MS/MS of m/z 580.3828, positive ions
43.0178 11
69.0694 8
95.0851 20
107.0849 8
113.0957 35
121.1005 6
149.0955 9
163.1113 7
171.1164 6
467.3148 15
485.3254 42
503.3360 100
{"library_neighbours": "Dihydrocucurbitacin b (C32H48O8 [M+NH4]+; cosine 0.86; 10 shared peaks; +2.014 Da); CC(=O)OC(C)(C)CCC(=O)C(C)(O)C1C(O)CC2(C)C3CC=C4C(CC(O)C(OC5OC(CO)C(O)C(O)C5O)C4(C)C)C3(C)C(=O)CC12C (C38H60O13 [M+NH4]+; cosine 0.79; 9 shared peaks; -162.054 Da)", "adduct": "[M+NH4]+", "candidate_formulas": "C32H50O8 (-2.8 ppm), C23H47ClN10O4 (+3.5 ppm), C31H50F4O2S (+3.9 ppm), C25H52F2N2O7S (+4.7 ppm); 95 CHNOPSFCl formulas within 5 ppm", "formula": "C32H50O8", "fragments": "503.3360 C30H47O6+, 485.3254 C30H45O5+, 467.3148 C30H43O4+, 113.0957 C7H13O+, 95.0851 C7H11+", "diagnostic_ions": "69.0694 = prenyl cation", "rdbe": "8", "class": "Steroids and steroid derivatives / Cucurbitacins", "np_class": "Terpenoids; Triterpenoids", "smiles": "CC(=O)OC(C)(C)CCC(=O)C(C)(O)C1C(O)CC2(C)C3CC=C4C(CC(O)C(O)C4(C)C)C3(C)C(=O)CC12C", "name": "Cucurbitacin IIa", "instrument": "Orbitrap ID-X, MSn scans merged into one pseudo-MS2", "collision_energy": "merged NCE 15/20/40/60"}
